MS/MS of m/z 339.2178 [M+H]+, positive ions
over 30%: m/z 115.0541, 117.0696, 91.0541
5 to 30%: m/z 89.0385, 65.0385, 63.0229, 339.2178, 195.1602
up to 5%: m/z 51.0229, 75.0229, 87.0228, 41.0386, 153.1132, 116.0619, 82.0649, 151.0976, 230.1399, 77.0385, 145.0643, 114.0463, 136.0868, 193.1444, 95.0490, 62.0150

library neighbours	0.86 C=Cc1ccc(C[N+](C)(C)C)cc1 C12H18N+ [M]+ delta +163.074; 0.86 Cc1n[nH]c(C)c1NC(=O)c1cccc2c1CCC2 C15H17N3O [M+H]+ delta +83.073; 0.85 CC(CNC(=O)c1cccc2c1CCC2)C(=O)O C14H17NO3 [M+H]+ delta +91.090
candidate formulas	C16H31FO6 (+0.2 ppm), C20H26N4O (-0.4 ppm), C10H24F2N10O (+0.8 ppm), C19H30O5 (+3.5 ppm); 12 CHNOPSFCl formulas within 5 ppm
formula	C20H26N4O
fragments	117.0696 C9H9+, 115.0541 C9H7+, 91.0541 C7H7+, 89.0385 C7H5+, 65.0385 C5H5+
name	1-(1-PHENYLCYCLOPROPANECARBONYL)-4-(4-PROPYL-4H-1,2,4-TRIAZOL-3-YL)PIPERIDINE
smiles	CCCn1cnnc1C1CCN(C(=O)C2(c3ccccc3)CC2)CC1
instrument	Orbitrap ID-X, MSn scans merged into one pseudo-MS2
collision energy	NCE 20/40/45/60 merged
